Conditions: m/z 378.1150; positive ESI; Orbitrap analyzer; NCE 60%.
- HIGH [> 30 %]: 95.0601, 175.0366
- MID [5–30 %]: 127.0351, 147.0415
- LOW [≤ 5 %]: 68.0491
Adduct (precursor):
[M]+
Assigned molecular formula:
C20H18N4O2S
Major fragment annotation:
95.0601 C5H7N2+
Neutral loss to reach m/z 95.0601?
C15H11N2O2S
